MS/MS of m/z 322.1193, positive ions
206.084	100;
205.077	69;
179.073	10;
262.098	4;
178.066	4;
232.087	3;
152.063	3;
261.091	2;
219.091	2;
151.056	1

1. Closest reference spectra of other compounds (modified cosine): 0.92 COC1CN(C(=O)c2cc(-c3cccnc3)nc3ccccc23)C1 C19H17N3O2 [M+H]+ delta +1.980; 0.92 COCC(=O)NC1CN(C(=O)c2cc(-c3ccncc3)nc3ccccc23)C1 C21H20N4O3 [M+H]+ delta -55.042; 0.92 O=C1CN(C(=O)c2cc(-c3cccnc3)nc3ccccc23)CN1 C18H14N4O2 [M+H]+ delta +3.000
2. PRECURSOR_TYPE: [M+H]+
3. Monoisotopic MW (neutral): 321.1113
4. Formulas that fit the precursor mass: C18H15N3O3 (+2.1 ppm), C16H17F2N3S (+2.8 ppm), C9H22Cl2FN5O2 (-4.5 ppm), C14H21ClFNO4 (-7.1 ppm); 52 CHNOPSFCl formulas within 10 ppm
5. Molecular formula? C18H15N3O3
6. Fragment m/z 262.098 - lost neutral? C2H4O2
7. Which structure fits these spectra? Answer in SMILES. O=C(NCC(=O)OC)c1cc(-c2ccncc2)nc2ccccc12
8. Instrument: Bruker timsTOF Pro 2
9. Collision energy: 60 eV
10. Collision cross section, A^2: 184.3
